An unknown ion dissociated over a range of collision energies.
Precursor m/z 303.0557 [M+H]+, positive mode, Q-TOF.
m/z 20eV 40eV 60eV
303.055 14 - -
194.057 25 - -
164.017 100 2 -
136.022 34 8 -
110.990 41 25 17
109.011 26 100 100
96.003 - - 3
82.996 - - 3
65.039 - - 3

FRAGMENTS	164.017 C8H6NOS+, 136.022 C7H6NS+
FORMULA	C13H10N4O3S
SMILES	O=[N+]([O-])c1ccc(NCc2coc(-c3cccs3)n2)nc1
